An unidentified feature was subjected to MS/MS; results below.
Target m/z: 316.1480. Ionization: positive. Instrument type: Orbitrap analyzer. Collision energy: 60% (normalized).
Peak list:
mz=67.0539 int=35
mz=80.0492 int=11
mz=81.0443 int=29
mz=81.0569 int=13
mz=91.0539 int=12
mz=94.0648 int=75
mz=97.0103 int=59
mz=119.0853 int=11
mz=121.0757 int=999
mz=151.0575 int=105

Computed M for [M+H]+: 316.1480 - 1.0073 = 315.1407
Searched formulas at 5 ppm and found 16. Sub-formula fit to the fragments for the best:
C17H21N3OS +0.6 ppm, 100%
C14H22FN3O2S -3.0 ppm, 100%
C12H16F3N7 -3.8 ppm, 88%
Candidate C17H21N3OS preferred (+0.6 ppm, RDBE 9); candidates such as C14H22FN3O2S achieve the same coverage only with more heteroatom kinds.
Fragment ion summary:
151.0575 C9H11S+, loss of C8H11N3O
121.0757 C7H9N2+, loss of C10H13NOS
97.0103 C5H5S+, loss of C12H17N3O
94.0648 C6H8N+, loss of C11H14N2OS
67.0539 C5H7+, loss of C12H15N3OS
Substructure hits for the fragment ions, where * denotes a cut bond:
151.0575 *C1(c2cccs2)CCCC1
121.0757 *C1CCn2nccc2C1
67.0539 *C1(*)CCCC1
The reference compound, O=C(NC1CCn2nccc2C1)C1(c2cccs2)CCCC1, has the formula C17H21N3OS.
